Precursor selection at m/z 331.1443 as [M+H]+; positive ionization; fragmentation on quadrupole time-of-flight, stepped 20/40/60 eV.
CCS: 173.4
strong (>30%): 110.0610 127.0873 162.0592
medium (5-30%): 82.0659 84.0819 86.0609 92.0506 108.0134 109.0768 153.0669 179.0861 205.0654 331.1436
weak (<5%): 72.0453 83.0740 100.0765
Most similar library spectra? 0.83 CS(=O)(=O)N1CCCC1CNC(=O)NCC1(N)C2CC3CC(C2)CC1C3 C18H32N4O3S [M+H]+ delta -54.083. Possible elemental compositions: C13H22N4O4S (+2.6 ppm), C16H19ClN6 (+3.2 ppm), C16H18F4N2O (+4.5 ppm), C9H24FN6O2PS (-10.0 ppm); 60 CHNOPSFCl formulas within 10 ppm. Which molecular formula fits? C13H22N4O4S. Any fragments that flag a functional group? 84.0819 = tetrahydropyridinium (piperidine type). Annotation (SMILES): CCc1noc(C)c1NC(=O)NC1CCCN(S(C)(=O)=O)C1.
